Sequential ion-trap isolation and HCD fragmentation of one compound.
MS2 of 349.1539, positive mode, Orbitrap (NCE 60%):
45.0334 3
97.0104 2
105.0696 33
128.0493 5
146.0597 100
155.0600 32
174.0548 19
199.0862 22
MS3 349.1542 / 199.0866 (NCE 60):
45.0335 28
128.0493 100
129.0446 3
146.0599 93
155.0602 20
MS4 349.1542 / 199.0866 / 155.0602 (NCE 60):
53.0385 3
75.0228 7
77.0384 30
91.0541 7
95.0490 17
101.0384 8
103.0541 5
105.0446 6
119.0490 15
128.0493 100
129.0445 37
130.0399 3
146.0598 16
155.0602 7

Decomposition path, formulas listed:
C21H21N2O3+, minus C9H10O2 gives C12H11N2O+, minus C2H4O gives C10H7N2+
State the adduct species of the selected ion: [M+H]+
Neutral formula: C21H20N2O3
Deduced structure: Cc1ccc(CC(=O)OCCNC(=O)c2ccc3ccccc3n2)cc1
